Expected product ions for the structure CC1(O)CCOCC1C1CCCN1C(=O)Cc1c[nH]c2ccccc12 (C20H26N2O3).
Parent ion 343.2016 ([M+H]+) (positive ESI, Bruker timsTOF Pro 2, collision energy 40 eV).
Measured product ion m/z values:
**big peaks (30-100%)** 130.066
**mid-size peaks (5-30%)** 70.065 168.139
